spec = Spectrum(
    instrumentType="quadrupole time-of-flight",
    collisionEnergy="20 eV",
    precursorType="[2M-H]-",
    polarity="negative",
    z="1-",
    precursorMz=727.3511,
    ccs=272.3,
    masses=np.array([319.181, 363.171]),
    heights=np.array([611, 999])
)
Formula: C22H24N2O3
Precursor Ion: C44H47N4O6-
Fragments: 363.171 C22H23N2O3-, 319.181 C21H23N2O-
Smiles: COc1cccc(C(C(=O)O)N2CCC(c3c[nH]c4ccccc34)CC2)c1
